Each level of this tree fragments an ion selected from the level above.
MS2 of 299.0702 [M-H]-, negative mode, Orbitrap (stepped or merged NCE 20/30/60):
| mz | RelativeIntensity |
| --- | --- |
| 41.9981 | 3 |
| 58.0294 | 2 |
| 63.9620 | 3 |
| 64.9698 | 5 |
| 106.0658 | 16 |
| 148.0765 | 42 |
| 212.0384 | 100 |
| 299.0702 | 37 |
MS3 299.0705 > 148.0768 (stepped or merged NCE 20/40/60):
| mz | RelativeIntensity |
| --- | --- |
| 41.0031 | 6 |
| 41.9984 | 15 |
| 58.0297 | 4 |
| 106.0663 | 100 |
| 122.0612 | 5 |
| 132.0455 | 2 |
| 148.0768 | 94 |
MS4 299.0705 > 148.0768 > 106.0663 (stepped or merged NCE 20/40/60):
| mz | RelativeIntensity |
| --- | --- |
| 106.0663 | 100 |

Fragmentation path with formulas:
C12H15N2O5S- -(C3H5NO4S)-> C9H10NO- -(C2H2O)-> C7H8N-
{"formula": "C12H16N2O5S", "smiles": "CC(=O)Nc1ccc(C)c(S(=O)(=O)N(C)CC(=O)O)c1"}
